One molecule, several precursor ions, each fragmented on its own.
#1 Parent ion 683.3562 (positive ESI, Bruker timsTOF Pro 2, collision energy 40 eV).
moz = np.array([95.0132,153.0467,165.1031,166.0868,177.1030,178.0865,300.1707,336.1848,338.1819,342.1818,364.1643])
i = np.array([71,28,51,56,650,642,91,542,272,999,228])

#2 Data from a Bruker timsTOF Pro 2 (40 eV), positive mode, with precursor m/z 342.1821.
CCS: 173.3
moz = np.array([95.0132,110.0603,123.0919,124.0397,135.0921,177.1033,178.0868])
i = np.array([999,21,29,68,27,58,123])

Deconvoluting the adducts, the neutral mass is 341.1745 from 683.3562 as [2M+H]+, 341.1748 from 342.1821 as [M+H]+.
- Top-ranked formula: C19H23N3O3
- Assign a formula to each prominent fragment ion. from the [M+H]+ precursor, 178.0868 C10H12NO2+, 177.1033 C10H13N2O+, 124.0397 C6H6NO2+, 95.0132 C5H3O2+
- Structural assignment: CC(=O)Nc1cc(NC2CCN(C(=O)c3ccoc3)CC2)ccc1C
